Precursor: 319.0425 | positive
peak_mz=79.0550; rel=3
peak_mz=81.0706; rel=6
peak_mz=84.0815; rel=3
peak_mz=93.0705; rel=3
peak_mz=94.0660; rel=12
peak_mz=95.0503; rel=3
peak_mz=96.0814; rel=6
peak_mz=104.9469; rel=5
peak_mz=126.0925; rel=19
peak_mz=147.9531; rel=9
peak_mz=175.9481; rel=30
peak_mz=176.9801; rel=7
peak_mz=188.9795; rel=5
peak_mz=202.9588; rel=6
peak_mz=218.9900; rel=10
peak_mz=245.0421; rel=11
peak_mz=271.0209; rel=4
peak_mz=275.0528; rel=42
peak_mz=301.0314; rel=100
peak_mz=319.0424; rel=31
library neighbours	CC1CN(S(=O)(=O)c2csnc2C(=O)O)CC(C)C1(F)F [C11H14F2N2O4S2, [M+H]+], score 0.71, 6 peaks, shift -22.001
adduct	[M+H]+
candidate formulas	C9H14ClF2N2O4P (+1.4 ppm), C11H14N2O5S2 (+2.5 ppm), C10H10N2O10 (+5.3 ppm); 88 CHNOPSFCl formulas within 10 ppm
formula	C11H14N2O5S2
groups	carboxylic acid; sulfonamide; pyrrolidine
name	4-({3a-methyl-hexahydro-1H-furo[3,4-c]pyrrol-5-yl}sulfonyl)-1,2-thiazole-3-carboxylic acid
smiles	CC12COCC1CN(S(=O)(=O)c1csnc1C(=O)O)C2
instrument	Bruker timsTOF Pro 2
collision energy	20/40/60 eV combined
ccs	160.9
